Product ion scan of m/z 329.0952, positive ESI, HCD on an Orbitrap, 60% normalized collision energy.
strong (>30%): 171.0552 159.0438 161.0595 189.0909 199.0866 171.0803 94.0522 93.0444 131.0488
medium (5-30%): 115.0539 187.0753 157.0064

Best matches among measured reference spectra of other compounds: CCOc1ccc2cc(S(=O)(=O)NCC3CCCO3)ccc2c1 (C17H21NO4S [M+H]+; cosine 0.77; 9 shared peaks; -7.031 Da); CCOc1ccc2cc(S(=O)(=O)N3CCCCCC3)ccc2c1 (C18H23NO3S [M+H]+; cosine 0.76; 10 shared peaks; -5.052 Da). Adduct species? [M+H]+. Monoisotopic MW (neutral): 328.0882. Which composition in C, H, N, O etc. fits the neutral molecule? C17H16N2O3S. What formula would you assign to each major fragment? 171.0803 C12H11O+; 94.0522 C5H6N2+; 93.0444 C5H5N2+. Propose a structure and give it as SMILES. CCOc1ccc2cc(S(=O)(=O)Nc3ccncc3)ccc2c1.
